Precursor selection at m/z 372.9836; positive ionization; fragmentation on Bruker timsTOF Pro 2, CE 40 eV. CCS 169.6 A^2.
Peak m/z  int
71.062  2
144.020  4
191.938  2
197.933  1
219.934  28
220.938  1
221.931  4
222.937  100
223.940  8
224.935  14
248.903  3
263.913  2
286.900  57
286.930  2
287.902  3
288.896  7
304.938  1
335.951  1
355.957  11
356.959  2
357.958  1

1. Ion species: [M+H]+
2. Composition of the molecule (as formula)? C11H12BrF3N2O2S
3. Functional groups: primary amine, sulfonamide, benzene ring, pyrrolidine, trifluoromethyl, aryl bromide
4. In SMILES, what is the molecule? NC1CCN(S(=O)(=O)c2ccc(Br)cc2C(F)(F)F)C1
